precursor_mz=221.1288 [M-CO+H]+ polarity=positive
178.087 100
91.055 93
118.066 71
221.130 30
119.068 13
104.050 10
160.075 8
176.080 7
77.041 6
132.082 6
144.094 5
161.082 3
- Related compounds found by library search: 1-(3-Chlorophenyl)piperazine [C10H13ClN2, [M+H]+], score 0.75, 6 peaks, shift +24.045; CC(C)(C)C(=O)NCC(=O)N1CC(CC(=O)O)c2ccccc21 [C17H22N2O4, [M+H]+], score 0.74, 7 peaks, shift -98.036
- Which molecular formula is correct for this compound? C13H16N2O3
- Fragment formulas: 178.087 C10H12NO2+; 160.075 C10H10NO+; 144.094 C11H12+; 132.082 C9H10N+; 118.066 C8H8N+; 104.050 C7H6N+; 91.055 C7H7+; 77.041 C6H5+
- SMILES: O=C(O)CCN1CCNC(=O)C1c1ccccc1
- Instrument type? Bruker timsTOF Pro 2
- Which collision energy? 20/40/60 eV combined
- CCS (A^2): 146.9
